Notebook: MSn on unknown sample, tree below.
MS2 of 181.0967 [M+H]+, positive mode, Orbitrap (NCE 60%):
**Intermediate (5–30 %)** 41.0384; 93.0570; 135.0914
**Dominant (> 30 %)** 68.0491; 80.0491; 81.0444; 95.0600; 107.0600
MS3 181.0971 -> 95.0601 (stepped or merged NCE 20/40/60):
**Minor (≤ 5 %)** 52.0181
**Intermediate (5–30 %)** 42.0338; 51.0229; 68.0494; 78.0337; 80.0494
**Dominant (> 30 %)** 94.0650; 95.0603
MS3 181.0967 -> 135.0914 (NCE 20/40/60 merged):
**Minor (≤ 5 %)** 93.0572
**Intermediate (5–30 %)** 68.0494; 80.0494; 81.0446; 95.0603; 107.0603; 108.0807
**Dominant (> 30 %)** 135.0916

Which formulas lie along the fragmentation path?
C9H13N2O2+ -(C4H6O2)-> C5H7N2+
C9H13N2O2+ -(CH2O2)-> C8H11N2+
MolecularFormula: C9H12N2O2
SMILES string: CC(C(=O)O)n1ccc(C2CC2)n1
